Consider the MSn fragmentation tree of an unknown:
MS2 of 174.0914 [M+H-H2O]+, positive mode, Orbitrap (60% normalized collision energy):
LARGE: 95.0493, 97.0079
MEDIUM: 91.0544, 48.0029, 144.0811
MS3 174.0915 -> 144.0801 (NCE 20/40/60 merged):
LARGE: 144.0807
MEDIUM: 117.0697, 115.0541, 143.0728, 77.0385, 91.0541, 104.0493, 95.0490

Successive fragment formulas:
C11H12NO+ -(CH2O)-> C10H10N+
Formula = C11H13NO2
Smiles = O=C(O)C1CCN(c2ccccc2)C1
